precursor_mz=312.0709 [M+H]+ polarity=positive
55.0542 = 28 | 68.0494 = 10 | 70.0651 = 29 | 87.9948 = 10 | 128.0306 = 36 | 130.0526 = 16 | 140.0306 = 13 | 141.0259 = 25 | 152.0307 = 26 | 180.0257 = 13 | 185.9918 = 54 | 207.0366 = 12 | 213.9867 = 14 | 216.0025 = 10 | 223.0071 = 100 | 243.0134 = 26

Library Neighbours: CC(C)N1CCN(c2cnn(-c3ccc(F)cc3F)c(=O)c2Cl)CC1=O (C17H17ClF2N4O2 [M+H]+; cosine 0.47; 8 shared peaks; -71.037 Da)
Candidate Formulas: C14H12ClF2N3O (-0.2 ppm), C9H18ClN5OS2 (-1.6 ppm), C9H9F4N5O3 (-1.7 ppm), C6H16ClF2N5O3S (+1.9 ppm); 26 CHNOPSFCl formulas within 5 ppm
Formula: C14H12ClF2N3O
Fragments: 243.0134 C10H6ClF2N2O+, 223.0071 C10H5ClFN2O+, 207.0366 C10H5F2N2O+, 70.0651 C4H8N+, 55.0542 C4H7+
Smiles: O=c1c(Cl)c(N2CCCC2)cnn1-c1ccc(F)cc1F
Instrument: Orbitrap ID-X
Collision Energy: NCE 60
